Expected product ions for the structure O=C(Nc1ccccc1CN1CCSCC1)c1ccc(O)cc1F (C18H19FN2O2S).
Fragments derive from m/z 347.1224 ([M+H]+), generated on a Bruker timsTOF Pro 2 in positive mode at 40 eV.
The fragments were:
{"peak_list": {"104.0511": 24, "106.0656": [45, "C7H8N+"], "132.0449": [999, "C8H6NO+"], "139.0193": [199, "C7H4FO2+"], "244.0777": [32, "C14H11FNO2+"]}}
Ion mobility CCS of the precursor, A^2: 180.2
